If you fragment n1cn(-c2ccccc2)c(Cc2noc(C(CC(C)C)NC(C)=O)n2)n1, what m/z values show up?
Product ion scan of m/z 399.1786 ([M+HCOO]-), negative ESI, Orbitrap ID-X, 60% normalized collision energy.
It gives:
BEGIN PEAKS
41.9983 0.131
44.9980 1.000
58.0297 0.076
65.0144 0.029
END PEAKS
